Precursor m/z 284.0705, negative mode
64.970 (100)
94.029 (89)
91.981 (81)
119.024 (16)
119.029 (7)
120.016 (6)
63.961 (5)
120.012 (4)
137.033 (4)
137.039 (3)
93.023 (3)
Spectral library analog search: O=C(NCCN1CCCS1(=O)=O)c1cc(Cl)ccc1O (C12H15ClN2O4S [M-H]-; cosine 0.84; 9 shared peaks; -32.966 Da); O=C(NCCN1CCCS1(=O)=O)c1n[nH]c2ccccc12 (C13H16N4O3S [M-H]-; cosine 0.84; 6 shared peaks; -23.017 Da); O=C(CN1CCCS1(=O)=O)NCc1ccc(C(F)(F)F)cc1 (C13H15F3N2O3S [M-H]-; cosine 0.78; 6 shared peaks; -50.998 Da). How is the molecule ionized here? [M-H]-. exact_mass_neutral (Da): 285.0783. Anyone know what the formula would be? C11H15N3O4S. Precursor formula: C11H14N3O4S-. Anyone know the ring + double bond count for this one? 6. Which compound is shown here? N-[2-(1,1-dioxo-1lambda6,2-thiazolidin-2-yl)ethyl]-2-hydroxypyridine-3-carboxamide. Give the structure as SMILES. N1(CCNC(=O)c2cccnc2O)CCCS1(=O)=O. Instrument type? Bruker timsTOF Pro 2. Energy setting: 60 eV. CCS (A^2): 159.7.
